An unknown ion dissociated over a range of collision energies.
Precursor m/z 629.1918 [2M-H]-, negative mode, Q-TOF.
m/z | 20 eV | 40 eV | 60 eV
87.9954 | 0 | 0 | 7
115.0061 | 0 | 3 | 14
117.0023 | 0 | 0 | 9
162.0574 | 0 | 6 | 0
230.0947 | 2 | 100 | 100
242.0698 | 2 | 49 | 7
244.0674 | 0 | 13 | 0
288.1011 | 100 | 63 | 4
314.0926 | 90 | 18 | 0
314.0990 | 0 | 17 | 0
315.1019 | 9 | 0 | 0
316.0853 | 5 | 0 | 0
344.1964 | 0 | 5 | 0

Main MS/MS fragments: 242.0698 C10H13ClN3O2-, 115.0061 C4H4ClN2-. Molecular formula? C13H18ClN3O4. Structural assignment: Cn1ncc(Cl)c1C(=O)N(CCC(=O)O)CC1CCCO1.
